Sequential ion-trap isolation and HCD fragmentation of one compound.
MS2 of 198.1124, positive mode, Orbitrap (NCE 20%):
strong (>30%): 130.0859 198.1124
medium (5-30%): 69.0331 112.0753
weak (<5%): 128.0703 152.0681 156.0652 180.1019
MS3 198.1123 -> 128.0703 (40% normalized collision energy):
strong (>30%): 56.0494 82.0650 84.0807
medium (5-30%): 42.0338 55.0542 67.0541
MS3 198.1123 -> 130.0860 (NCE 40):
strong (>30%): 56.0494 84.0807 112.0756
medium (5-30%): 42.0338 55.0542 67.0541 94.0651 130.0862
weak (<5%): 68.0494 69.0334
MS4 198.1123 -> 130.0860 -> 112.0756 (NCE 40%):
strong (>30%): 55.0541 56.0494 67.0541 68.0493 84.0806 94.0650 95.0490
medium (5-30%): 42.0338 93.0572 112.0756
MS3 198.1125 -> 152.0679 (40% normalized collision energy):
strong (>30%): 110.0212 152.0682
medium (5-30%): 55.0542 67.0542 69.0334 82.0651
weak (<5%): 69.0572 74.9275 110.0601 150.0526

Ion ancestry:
C10H16NO3+ -(C4H6O)-> C6H10NO2+
C10H16NO3+ -(C4H4O)-> C6H12NO2+ -(H2O)-> C6H10NO+
Adduct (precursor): [M+H]+
Predicted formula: C10H15NO3
Annotated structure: O=C(O)C1CCN(C(=O)C2CC2)CC1
